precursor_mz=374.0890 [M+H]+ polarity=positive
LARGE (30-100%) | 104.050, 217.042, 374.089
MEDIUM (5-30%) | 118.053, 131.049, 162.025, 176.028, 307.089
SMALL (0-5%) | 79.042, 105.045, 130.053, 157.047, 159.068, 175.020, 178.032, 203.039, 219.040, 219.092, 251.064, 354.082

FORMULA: C17H13F2N5OS
NEUTRAL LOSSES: FH (hydrogen fluoride) to 354.082
SMILES: n1cccc(-c2cn3nc(NCc4cccc(OC(F)F)c4)sc3n2)c1
INSTRUMENT: Bruker timsTOF Pro 2
COLLISION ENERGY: 40 eV
CCS: 194.1
